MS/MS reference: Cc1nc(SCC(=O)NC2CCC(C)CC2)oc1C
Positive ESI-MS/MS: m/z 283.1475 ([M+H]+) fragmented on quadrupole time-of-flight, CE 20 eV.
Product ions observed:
97.101 = 4 "C7H13+"; 142.033 = 7 "C6H8NOS+"; 169.044 = 7 "C7H9N2OS+"; 170.028 = 100 "C7H8NO2S+"; 172.024 = 5; 187.054 = 8 "C7H11N2O2S+"; 283.148 = 43 "C14H23N2O2S+"
CCS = 171.4
